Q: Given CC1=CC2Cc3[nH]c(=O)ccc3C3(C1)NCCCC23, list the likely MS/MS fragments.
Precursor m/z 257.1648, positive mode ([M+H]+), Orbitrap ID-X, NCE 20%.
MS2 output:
major (over 30%): 257.1648 [C16H21N2O+] | moderate (5 to 30%): 240.1383 [C16H18NO+]
